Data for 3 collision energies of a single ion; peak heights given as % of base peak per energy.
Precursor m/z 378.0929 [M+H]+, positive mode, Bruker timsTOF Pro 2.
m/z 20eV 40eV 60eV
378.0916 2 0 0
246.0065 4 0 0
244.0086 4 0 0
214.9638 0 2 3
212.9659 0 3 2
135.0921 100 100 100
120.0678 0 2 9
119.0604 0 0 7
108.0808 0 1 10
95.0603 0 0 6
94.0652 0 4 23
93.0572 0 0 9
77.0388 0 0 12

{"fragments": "135.0921 C8H11N2+; 94.0652 C6H8N+", "formula": "C16H20BrN5O", "smiles": "C1(N(C)C(=O)c2[nH]nc(C3CC3)c2Br)CCCc2c1cnn2C"}
